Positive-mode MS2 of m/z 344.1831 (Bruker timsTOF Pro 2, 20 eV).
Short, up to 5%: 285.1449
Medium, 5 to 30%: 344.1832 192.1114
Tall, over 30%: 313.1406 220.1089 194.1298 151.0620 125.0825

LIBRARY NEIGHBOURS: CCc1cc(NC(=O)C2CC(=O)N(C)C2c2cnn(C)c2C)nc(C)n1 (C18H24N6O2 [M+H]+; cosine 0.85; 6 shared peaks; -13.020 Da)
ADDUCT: [M+H]+
FORMULA: C16H21N7O2
SMILES: Cc1c(C2C(C(=O)Nc3nncn3C3CC3)CC(=O)N2C)cnn1C
